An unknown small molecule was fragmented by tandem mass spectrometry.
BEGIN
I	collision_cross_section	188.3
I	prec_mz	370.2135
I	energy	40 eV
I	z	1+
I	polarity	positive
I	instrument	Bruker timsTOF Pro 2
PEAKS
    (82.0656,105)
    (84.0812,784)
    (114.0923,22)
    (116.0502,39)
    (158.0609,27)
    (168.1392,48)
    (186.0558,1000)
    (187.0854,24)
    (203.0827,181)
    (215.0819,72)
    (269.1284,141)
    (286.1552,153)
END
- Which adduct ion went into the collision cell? [M+H]+
- What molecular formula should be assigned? C21H27N3O3
- Suggested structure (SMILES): n1c(-c2ccccc2)oc(C)c1C(=O)NC1CCN(C(=O)C(C)(C)C)CC1
